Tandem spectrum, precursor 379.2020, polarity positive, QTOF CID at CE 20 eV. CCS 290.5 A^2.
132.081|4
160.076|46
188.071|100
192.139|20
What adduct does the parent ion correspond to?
[M+H]+
MONOISOTOPIC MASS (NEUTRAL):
378.1943
Which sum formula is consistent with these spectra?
C23H26N2O3
Ion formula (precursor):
C23H27N2O3+
Proposed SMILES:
Cc1ccc(OC2CCN(C(=O)CN3C(=O)CCc4ccccc43)CC2)cc1
